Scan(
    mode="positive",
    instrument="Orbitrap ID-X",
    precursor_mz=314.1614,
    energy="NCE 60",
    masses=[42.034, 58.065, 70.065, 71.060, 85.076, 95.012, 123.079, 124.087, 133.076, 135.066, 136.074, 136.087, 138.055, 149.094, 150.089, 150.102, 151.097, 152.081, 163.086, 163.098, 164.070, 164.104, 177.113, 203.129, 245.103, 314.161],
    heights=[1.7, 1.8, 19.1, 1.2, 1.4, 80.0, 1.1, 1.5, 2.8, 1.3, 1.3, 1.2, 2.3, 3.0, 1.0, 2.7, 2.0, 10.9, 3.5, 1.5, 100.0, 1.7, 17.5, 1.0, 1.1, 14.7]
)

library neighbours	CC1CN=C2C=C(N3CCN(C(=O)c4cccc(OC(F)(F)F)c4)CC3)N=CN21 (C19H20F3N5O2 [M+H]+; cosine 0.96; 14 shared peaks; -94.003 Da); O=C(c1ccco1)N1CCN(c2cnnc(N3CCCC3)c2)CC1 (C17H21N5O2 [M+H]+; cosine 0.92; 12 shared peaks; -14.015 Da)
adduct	[M+H]+
formula	C16H19N5O2
smiles	CC1CN=C2C=C(N3CCN(C(=O)c4ccco4)CC3)N=CN21
name	1-(FURAN-2-CARBONYL)-4-{3-METHYL-2H,3H-IMIDAZO[1,2-C]PYRIMIDIN-7-YL}PIPERAZINE
